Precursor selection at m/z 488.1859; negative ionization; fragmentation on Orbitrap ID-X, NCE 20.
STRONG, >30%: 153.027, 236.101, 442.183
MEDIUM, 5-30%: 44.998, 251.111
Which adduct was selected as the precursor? [M+HCOO]-. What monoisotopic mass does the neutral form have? 443.1881. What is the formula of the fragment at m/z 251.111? C12H13F2N4-. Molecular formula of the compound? C21H23F2N7O2. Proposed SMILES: CCOc1ccccc1NC(=O)N1CCN(Cc2nnnn2-c2ccc(F)c(F)c2)CC1.
